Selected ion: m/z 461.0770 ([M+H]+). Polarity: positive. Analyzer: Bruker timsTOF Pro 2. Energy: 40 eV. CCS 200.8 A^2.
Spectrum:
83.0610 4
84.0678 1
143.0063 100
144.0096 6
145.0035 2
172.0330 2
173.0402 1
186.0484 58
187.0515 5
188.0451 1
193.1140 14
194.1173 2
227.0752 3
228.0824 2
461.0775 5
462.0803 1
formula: C19H22ClFN2O4S2
smiles: Cc1ccc(S(C)(=O)=O)cc1S(=O)(=O)N1CCN(Cc2c(F)cccc2Cl)CC1
name: 1-[(2-chloro-6-fluorophenyl)methyl]-4-(5-methanesulfonyl-2-methylbenzenesulfonyl)piperazine
